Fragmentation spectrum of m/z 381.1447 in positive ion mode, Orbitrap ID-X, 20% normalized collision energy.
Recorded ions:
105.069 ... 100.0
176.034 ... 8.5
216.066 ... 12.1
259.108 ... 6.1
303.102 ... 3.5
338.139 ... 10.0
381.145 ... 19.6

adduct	[M+H]+
neutral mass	380.1372
fragments	338.139 C20H20NO4+; 303.102 C20H15O3+; 259.108 C14H15N2O3+; 216.066 C12H10NO3+; 176.034 C9H6NO3+; 105.069 C8H9+
neutral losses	CHNO (isocyanic acid) to 338.139
formula	C21H20N2O5
rdbe	13
groups	ester, urea, benzene ring
smiles	CC1=C(C(=O)OCCc2ccccc2)C(c2ccc3c(c2)OCO3)NC(=O)N1
